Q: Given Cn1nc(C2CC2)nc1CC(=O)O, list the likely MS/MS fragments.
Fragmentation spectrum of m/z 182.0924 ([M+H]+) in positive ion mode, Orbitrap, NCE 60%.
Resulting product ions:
68.0491,100;95.0600,59;96.0678,49;94.0648,38;136.0866,28;42.0337,11;67.0413,10;69.0443,9
